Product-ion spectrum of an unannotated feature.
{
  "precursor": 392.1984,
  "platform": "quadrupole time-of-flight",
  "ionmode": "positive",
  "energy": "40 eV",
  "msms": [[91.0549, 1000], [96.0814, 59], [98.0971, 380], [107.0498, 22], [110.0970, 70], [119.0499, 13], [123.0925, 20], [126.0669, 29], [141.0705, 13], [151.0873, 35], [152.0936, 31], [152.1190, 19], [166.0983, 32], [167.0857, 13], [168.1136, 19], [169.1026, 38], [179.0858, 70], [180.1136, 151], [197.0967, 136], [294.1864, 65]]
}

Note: [M+H]+ assumed; M = 392.1984 - 1.0073 = 391.1911 Da.
Within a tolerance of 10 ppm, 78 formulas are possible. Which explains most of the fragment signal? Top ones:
C21H30NO4P -0.3 ppm, 100%
C20H26FN3O4 +1.0 ppm, 100%
C23H25N3O3 +3.9 ppm, 100%
Explained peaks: C23H25N3O3 ties C21H30NO4P. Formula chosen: C23H25N3O3 (+3.9 ppm, RDBE 13).
Product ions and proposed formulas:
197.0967 C14H13O+, loss of C9H13N3O2
180.1136 C9H14N3O+, loss of C14H12O2
179.0858 C14H11+, loss of C9H15N3O3
98.0971 C6H12N+, loss of C17H14N2O3
91.0549 C7H7+, loss of C16H19N3O3; benzyl/tropylium
Assign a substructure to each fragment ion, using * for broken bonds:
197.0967 *COc1ccccc1Cc1ccccc1
98.0971 *C1CCCCCN1*
91.0549 *Cc1ccccc1
These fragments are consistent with 2-(2-benzylphenoxy)-1-[2-(1,2,4-oxadiazol-3-yl)azepan-1-yl]ethan-1-one, C23H25N3O3 (O(CC(=O)N1CCCCCC1c1ncon1)c1ccccc1Cc1ccccc1).
